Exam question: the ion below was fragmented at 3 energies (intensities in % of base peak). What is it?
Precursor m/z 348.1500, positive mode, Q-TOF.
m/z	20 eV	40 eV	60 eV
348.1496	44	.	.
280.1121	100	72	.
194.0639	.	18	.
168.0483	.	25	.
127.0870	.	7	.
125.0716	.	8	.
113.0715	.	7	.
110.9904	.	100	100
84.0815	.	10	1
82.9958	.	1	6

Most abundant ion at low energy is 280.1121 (C13H18N3O2S+); at high energy it is 110.9904 (C5H3OS+).
Q: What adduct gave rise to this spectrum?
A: [M+H]+
Q: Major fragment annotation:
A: 280.1121 C13H18N3O2S+, 194.0639 C10H12NOS+, 168.0483 C8H10NOS+, 110.9904 C5H3OS+, 84.0815 C5H10N+
Q: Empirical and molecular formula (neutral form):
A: C16H21N5O2S
Q: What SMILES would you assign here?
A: c1(C(=O)N2CCCN(C(=O)NCCn3ccnc3)CC2)ccsc1
